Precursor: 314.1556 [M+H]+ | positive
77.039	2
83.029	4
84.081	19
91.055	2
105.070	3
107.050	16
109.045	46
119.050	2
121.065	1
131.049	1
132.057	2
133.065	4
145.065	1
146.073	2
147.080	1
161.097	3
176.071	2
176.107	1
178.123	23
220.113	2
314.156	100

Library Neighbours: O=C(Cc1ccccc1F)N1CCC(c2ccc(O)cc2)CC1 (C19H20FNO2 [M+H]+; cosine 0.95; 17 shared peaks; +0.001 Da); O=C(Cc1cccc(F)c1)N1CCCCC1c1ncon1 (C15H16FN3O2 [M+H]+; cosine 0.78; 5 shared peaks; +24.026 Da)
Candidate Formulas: C10H23N3O8 (-0.6 ppm), C19H20FNO2 (+1.6 ppm), C22H19NO (+5.3 ppm), C11H25ClFN5S (-6.4 ppm); 29 CHNOPSFCl formulas within 10 ppm
Formula: C19H20FNO2
Fragments: 109.045 C7H6F+, 107.050 C7H7O+, 84.081 C5H10N+
Diagnostic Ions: 109.045 = fluorobenzyl; 91.055 = benzyl/tropylium; 84.081 = tetrahydropyridinium (piperidine type); 77.039 = phenyl
Rdbe: 10
Smiles: O=C(Cc1cccc(F)c1)N1CCC(c2ccc(O)cc2)CC1
Name: 2-(3-fluorophenyl)-1-[4-(4-hydroxyphenyl)piperidin-1-yl]ethan-1-one
Instrument: Bruker timsTOF Pro 2
Collision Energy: stepped 20/40/60 eV
Ccs: 179.8
